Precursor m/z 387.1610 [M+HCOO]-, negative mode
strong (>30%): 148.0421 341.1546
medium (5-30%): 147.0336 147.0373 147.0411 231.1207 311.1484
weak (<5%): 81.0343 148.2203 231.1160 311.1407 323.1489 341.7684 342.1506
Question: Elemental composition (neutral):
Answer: C16H26N2O4S
Question: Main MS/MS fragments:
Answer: 341.1546 C16H25N2O4S-, 231.1160 C10H19N2O2S-, 148.0421 C5H10NO2S-, 147.0373 C5H9NO2S-, 81.0343 C5H5O-
Question: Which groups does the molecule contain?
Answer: alcohol, tertiary amine, sulfonamide, piperidine, furan
Question: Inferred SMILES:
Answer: O=S(=O)(NC1CCCC1)C1CCCN(Cc2ccc(CO)o2)C1
Question: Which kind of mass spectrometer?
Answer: Bruker timsTOF Pro 2
Question: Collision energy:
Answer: 40 eV
Question: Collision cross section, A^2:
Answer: 185.5
